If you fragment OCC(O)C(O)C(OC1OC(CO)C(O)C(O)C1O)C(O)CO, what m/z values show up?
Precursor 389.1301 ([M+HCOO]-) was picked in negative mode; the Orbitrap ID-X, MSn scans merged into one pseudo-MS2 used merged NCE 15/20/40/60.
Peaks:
Big peaks (30-100%): 59.0134 [C2H3O2-] / 343.1234 [C12H23O11-]. Mid-size peaks (5-30%): 71.0134 [C3H3O2-] / 89.0241 [C3H5O3-] / 101.0241 [C4H5O3-] / 113.0242 [C5H5O3-] / 119.0346 [C4H7O4-] / 179.0554 [C6H11O6-].
